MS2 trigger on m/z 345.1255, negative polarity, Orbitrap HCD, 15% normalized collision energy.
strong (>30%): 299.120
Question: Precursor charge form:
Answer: [M+HCOO]-
Question: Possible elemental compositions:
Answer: C17H17FN2O2 (-0.4 ppm), C9H19ClF2N6O (-1.3 ppm), C14H18F2N2O3 (-4.2 ppm); 19 CHNOPSFCl formulas within 5 ppm
Question: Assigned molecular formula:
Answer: C17H17FN2O2
Question: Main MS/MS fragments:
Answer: 299.120 C17H16FN2O2-
Question: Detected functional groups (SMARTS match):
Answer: amide; benzene ring; pyridine; aryl fluoride
Question: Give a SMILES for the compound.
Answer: CC(C(=O)Nc1cnc2c(c1)COCC2)c1cccc(F)c1
